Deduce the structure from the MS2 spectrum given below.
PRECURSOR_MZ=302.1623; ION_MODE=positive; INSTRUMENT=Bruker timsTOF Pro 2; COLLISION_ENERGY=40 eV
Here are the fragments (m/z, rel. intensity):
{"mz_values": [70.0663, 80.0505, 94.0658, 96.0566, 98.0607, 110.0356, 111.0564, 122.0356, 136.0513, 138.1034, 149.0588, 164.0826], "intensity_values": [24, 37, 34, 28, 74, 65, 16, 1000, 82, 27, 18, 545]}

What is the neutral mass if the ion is [M+H]+? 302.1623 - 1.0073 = 301.1550 Da.
Mass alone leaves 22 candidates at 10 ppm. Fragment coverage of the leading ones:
C12H20FN5O3 0.0 ppm, 100%
C13H24N3O3P -1.7 ppm, 100%
C15H19N5O2 +3.8 ppm, 100%
C12H23N5O2S -7.4 ppm, 100%
Rather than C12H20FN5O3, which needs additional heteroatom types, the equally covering C15H19N5O2 is selected (+3.8 ppm, RDBE 9).
So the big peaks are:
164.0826 C8H10N3O+, loss of C7H10N2O
136.0513 C6H6N3O+, loss of C9H14N2O
122.0356 C5H4N3O+, loss of C10H16N2O
110.0356 C4H4N3O+, loss of C11H16N2O
94.0658 C6H8N+, loss of C9H12N4O2
80.0505 C5H6N+, loss of C10H14N4O2
These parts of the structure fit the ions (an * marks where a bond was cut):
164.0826 *C(=O)Nc1cc(C2CC2C)n[nH]1
110.0356 *C(=O)Nc1cc(*)n[nH]1
ID: Cc1noc(C2CC2)c1NC(=O)Nc1cc(C2CC2C)n[nH]1  FORMULA: C15H19N5O2
